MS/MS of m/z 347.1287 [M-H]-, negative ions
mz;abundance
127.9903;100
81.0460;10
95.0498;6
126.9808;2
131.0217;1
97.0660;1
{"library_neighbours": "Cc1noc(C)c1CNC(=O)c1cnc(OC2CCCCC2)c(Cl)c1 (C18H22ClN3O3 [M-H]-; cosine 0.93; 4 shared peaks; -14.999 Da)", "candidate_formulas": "C14H24N2O6S (+1.3 ppm), C17H21ClN4O2 (+1.9 ppm), C13H14F2N10 (-3.2 ppm), C11H23ClF2N4O4 (-4.6 ppm); 83 CHNOPSFCl formulas within 10 ppm", "formula": "C17H21ClN4O2", "smiles": "Cc1[nH]ncc1CNC(=O)c1cnc(OC2CCCCC2)c(Cl)c1", "instrument": "Bruker timsTOF Pro 2", "collision_energy": "60 eV", "ccs": "195.7"}
